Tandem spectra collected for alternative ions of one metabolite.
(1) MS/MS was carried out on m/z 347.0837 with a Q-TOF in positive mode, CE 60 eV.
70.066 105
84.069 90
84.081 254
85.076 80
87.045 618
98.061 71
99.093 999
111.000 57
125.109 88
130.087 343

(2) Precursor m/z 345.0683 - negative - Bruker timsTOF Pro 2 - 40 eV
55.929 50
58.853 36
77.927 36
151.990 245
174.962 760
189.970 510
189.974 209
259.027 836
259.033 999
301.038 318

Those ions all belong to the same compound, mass 346.0764 from 347.0837 as [M+H]+, 346.0756 from 345.0683 as [M-H]-.
Formula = C14H19ClN2O4S
Fragments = from the [M-H]- precursor, 301.038 C12H14ClN2O3S-; 174.962 C6H4ClO2S-
Smiles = O=C(O)CCCN1CCN(S(=O)(=O)c2ccc(Cl)cc2)CC1
